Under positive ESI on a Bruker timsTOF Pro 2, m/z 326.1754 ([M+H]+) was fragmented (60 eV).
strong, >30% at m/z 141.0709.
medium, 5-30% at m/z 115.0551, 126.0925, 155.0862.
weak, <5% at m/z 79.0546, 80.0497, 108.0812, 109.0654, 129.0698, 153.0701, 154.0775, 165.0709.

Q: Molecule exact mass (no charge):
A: 325.1678
Q: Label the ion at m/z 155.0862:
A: C12H11+
Q: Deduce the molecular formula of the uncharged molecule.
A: C20H23NO3
Q: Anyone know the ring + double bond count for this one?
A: 10
Q: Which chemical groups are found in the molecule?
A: carboxylic acid; amide; benzene ring; piperidine
Q: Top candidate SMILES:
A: C1CC(CC(=O)O)CN(C(=O)CCc2cccc3ccccc23)C1
